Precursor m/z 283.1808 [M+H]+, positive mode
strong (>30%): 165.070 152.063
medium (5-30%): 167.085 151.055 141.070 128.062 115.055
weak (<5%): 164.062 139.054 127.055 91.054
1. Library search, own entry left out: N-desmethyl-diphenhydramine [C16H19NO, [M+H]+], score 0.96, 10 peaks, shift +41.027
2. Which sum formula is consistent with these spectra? C18H22N2O
3. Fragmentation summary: 167.085 C13H11+, 165.070 C13H9+, 152.063 C12H8+, 151.055 C12H7+
4. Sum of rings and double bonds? 9
5. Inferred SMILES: CC(C)NC(=O)CNCc1cccc(-c2ccccc2)c1
6. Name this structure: 2-[({[1,1'-biphenyl]-3-yl}methyl)amino]-N-(propan-2-yl)acetamide
7. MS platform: Bruker timsTOF Pro 2
8. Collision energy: 60 eV
9. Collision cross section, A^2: 179.1
